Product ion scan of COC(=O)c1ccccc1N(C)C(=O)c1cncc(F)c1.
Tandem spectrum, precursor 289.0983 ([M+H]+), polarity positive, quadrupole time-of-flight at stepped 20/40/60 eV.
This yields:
s >30%:
257.073 124.020 96.025
m 5-30%:
289.099 104.050 76.018
w <5%:
137.051 134.061 133.052 132.045 116.050 105.057 75.010
Collision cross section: 162.1
